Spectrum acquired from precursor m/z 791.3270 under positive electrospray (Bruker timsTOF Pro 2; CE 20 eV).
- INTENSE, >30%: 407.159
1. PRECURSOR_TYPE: [2M+Na]+
2. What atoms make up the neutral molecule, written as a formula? C21H24N2O5
3. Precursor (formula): C42H48N4NaO10+
4. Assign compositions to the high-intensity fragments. 407.159 C21H24N2NaO5+
